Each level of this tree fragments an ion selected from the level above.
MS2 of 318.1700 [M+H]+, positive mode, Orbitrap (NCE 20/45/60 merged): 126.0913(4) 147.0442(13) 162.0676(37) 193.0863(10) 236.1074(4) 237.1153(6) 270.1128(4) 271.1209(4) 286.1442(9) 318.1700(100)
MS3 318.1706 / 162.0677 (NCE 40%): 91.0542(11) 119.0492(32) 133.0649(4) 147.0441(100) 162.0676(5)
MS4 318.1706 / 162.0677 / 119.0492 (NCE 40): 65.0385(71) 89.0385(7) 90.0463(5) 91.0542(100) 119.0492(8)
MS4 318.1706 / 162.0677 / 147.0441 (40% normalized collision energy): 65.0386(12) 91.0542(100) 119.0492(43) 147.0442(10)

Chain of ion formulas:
C18H24NO4+, minus C8H14NO2 gives C10H10O2+, minus C2H3O gives C8H7O+
C18H24NO4+, minus C8H14NO2 gives C10H10O2+, minus CH3 gives C9H7O2+
1. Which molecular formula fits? C18H23NO4
2. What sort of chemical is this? Benzoquinolines
3. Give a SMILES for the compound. COc1cc2c(cc1OC)C1C(O)C(OC)C=C3CCN(C2)C31
4. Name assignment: Galanthine
